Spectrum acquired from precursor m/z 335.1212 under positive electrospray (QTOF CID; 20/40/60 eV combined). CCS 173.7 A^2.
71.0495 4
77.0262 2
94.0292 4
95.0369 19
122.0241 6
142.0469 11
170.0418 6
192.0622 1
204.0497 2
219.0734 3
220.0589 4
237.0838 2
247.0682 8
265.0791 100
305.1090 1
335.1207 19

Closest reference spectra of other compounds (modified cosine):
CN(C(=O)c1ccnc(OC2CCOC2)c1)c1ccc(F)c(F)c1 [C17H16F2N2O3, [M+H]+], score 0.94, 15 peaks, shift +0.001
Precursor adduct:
[M+H]+
Formulas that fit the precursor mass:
C14H17F3N2O4 (-0.4 ppm), C12H14N8O4 (+0.4 ppm), C17H16F2N2O3 (+3.1 ppm), C13H20F5O2P (+5.4 ppm), C13H23N2O4PS (+6.9 ppm); 75 CHNOPSFCl formulas within 10 ppm
Top-ranked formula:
C17H16F2N2O3
Peak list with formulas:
265.0791 C13H11F2N2O2+; 247.0682 C13H9F2N2O+; 170.0418 C8H6F2NO+; 142.0469 C7H6F2N+; 122.0241 C6H4NO2+; 95.0369 C5H5NO+; 94.0292 C5H4NO+; 71.0495 C4H7O+
What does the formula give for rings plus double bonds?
10
Predicted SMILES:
CN(C(=O)c1ccnc(OC2CCOC2)c1)c1cc(F)ccc1F
